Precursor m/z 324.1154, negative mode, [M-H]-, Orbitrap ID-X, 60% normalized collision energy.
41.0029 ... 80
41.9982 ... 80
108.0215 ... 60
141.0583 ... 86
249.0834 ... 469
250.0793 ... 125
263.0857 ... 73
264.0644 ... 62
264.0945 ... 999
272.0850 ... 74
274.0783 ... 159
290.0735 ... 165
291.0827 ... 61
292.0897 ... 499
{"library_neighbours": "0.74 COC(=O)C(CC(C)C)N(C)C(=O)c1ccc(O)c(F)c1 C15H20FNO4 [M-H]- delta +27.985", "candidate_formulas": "C18H16FN3O2 (+0.1 ppm), C8H14F3N9O2 (+1.3 ppm), C15H20ClF4N (+2.0 ppm); 24 CHNOPSFCl formulas within 5 ppm", "formula": "C18H16FN3O2", "precursor_ion": "C18H15FN3O2-", "smiles": "COC(=O)c1cnc2nc(C)ccc2c1Nc1cc(F)ccc1C"}
